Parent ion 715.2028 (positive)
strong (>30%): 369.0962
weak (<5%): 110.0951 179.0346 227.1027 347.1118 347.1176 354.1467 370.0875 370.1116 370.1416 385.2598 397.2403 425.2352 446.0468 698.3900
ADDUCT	[2M+Na]+
FORMULA	C19H14N4O3
PRECURSOR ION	C38H28N8NaO6+
SMILES	CN1C(=O)c2ccc(C(=O)N3CCn4c3nc3ccccc34)cc2C1=O
INSTRUMENT	Bruker timsTOF Pro 2
COLLISION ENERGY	stepped 20/40/60 eV
CCS	262.3
